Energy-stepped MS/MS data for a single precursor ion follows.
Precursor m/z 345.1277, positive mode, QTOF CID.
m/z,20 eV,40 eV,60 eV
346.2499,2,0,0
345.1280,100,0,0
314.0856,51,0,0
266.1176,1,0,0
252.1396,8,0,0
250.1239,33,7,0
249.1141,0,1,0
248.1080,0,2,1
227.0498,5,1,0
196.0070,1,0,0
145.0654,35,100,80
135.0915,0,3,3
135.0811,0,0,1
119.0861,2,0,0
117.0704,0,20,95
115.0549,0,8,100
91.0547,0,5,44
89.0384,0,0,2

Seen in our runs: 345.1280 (C18H21N2O3S+) tops the low-energy scan, 115.0549 (C9H7+) tops the high-energy scan.
{"adduct": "[M+H]+", "formula": "C18H20N2O3S", "name": "N-[3-methyl-4-(methylsulfamoyl)phenyl]-2,3-dihydro-1H-indene-5-carboxamide", "smiles": "c1cc(NC(=O)c2ccc3c(c2)CCC3)cc(C)c1S(=O)(=O)NC"}
